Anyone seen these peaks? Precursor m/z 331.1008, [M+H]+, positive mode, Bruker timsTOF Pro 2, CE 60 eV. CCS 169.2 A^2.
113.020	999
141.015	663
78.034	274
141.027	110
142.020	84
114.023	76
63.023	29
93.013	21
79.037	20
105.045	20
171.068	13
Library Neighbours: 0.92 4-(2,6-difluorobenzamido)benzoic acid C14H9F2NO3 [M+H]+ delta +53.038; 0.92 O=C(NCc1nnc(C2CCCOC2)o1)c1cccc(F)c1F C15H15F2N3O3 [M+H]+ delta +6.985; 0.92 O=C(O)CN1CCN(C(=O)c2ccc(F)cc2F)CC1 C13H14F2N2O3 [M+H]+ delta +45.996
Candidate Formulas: C16H12F2N4O2 (+2.1 ppm), C9H19ClN4O7 (-2.1 ppm), C9H20FN4O4PS (+2.5 ppm); 75 CHNOPSFCl formulas within 10 ppm
Formula: C16H12F2N4O2
Precursor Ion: C16H13F2N4O2+
Fragments: 141.015 C7H3F2O+; 113.020 C6H3F2+; 78.034 C5H4N+
Smiles: Fc1cccc(C(=O)NCCc2noc(-c3ccccn3)n2)c1F
Name: 2,3-difluoro-N-{2-[5-(pyridin-2-yl)-1,2,4-oxadiazol-3-yl]ethyl}benzamide
